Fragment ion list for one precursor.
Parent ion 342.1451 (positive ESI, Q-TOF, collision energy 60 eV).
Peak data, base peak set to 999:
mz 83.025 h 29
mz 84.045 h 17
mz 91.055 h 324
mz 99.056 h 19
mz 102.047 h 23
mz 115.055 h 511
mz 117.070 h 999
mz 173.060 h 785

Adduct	[M+H]+
Formula	C18H19N3O4
Smiles	Cc1nnc(C2CN(C(=O)c3cc4cc(C)c(C)cc4o3)CCO2)o1
